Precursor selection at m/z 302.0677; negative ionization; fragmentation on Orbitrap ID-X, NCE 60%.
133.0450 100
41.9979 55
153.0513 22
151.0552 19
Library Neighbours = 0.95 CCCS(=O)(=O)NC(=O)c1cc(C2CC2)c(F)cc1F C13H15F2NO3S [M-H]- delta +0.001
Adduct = [M-H]-
Neutral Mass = 303.0752
Formula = C16H17NOS2
Rdbe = 9
Smiles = Cc1sc(CN(C)C)c2c1C(=O)c1ccccc1CS2
